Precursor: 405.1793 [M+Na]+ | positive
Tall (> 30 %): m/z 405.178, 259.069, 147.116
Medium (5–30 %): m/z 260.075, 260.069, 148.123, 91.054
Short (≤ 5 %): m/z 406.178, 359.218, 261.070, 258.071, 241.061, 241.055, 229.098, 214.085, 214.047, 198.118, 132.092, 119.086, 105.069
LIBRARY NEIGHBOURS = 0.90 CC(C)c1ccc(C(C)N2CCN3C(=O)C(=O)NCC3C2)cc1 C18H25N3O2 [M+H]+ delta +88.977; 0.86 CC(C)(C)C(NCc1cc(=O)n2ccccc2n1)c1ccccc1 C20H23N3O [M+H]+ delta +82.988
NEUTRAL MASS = 382.1893
FORMULA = C22H26N2O4
FRAGMENTS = 259.069 C11H12N2NaO4+, 147.116 C11H15+, 91.054 C7H7+
GROUPS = amide, benzene ring
SMILES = CCCc1ccc(C(C)N(CC(N)=O)C(=O)c2ccc3c(c2)OCCO3)cc1
NAME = 2-[1-(2,3-dihydro-1,4-benzodioxin-6-yl)-N-[1-(4-propylphenyl)ethyl]formamido]acetamide
INSTRUMENT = Bruker timsTOF Pro 2
COLLISION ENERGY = 40 eV
CCS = 207.2
